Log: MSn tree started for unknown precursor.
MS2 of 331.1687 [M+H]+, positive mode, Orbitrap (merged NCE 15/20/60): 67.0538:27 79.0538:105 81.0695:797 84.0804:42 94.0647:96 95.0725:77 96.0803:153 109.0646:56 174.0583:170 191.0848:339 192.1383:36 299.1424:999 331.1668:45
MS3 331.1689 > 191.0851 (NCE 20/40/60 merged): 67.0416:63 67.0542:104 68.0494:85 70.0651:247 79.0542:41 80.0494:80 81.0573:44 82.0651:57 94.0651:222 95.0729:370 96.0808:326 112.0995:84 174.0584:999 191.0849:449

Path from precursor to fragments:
C15H27N2O4S+ -(C8H12O2)-> C7H15N2O2S+
1. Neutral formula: C15H26N2O4S
2. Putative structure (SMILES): COC1(CNC(=O)C2CC=CCC2)CCN(S(C)(=O)=O)CC1
